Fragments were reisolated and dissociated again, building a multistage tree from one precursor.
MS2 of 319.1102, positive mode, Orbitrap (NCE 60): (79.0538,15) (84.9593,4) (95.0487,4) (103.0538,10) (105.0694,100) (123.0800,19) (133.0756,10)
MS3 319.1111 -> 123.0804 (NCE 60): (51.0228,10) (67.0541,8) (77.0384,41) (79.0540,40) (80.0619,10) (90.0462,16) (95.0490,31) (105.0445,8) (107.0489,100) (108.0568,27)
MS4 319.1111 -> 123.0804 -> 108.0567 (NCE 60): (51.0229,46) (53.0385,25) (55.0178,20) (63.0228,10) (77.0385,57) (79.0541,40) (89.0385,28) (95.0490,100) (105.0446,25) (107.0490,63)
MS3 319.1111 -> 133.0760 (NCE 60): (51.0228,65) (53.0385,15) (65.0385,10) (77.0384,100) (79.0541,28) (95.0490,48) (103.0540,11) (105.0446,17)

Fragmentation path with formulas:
C16H19N2O3S+ -(C8H10O3S)-> C8H9N2+
PRECURSOR_TYPE: [M+H]+. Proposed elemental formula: C16H18N2O3S. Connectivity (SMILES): Cc1ccc(C)c(S(=O)(=O)N2CC(Oc3ccncc3)C2)c1.
